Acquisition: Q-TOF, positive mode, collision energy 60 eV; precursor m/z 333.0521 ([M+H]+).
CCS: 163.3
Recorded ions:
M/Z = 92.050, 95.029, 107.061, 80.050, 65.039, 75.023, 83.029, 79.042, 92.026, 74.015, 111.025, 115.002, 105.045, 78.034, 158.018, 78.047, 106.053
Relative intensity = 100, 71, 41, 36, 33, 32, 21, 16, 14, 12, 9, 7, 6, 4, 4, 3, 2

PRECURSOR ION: C13H12F3N2O3S+
FRAGMENTS: 107.061 C6H7N2+, 92.050 C6H6N+, 80.050 C5H6N+
FORMULA: C13H11F3N2O3S
GROUPS: sulfonamide, benzene ring, pyridine, trifluoromethyl
SMILES: O=S(=O)(NCc1ccccn1)c1ccccc1OC(F)(F)F
